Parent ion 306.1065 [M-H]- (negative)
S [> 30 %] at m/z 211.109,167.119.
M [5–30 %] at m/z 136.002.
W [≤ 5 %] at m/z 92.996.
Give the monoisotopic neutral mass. 307.1144. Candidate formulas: C12H16F3N3O3 (-2.0 ppm), C12H19ClF5N (+3.8 ppm), C10H15F6N3O (+6.0 ppm); 38 CHNOPSFCl formulas within 10 ppm. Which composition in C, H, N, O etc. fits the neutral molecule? C12H16F3N3O3. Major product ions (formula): 136.002 C4HF3NO-. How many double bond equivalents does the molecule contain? 5. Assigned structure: C1(C)COCCN1CCNC(=O)c1conc1C(F)(F)F. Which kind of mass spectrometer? Bruker timsTOF Pro 2. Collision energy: 20 eV. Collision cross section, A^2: 174.5.
